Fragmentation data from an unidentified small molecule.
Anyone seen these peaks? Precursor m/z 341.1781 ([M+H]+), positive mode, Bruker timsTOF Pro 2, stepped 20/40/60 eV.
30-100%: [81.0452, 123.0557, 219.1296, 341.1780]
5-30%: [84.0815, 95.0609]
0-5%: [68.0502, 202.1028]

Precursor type [M+H]+; M(neutral) = 341.1781 - 1.0073 = 340.1708 Da.
Elemental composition C19H21FN4O (+2.6 ppm, RDBE 11), picked from 43 formulas within 10 ppm.
Key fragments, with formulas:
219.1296 C13H16FN2+, loss of C6H6N2O
123.0557 C6H7N2O+, loss of C13H15FN2
95.0609 C5H7N2+, loss of C14H15FN2O
84.0815 C5H10N+, loss of C14H12FN3O; tetrahydropyridinium (piperidine type)
81.0452 C4H5N2+, loss of C15H17FN2O
With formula C19H21FN4O, the structure that explains the spectrum is [nH]1cc(C2CCN(C(=O)CCc3c[nH]cn3)CC2)c2ccc(F)cc12.
